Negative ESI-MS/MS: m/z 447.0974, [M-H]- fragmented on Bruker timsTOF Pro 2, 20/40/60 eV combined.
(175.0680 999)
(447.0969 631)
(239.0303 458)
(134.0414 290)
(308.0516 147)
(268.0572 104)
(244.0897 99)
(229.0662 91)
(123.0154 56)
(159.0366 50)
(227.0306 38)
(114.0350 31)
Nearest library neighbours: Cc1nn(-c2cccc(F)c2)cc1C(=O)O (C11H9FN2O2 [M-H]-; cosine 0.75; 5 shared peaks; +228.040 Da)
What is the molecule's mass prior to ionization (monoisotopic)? 448.1039
Formula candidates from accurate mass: C20H21FN4O3S2 (+1.7 ppm), C10H25ClF3N6O4PS (+2.4 ppm), C21H19F3N4S2 (+9.7 ppm), C22H22F2N2O2S2 (-9.8 ppm); 335 CHNOPSFCl formulas within 10 ppm
What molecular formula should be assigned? C20H21FN4O3S2
Assigned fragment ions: 308.0516 C13H11FN3O3S-, 175.0680 C10H8FN2-, 159.0366 C9H4FN2-, 114.0350 C8H4N-
Which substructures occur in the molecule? amide, sulfonamide, thioether, benzene ring, pyrazole, aryl fluoride
Assigned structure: CSc1ccccc1NC(=O)CN(C)S(=O)(=O)c1cnn(-c2ccc(F)cc2)c1C
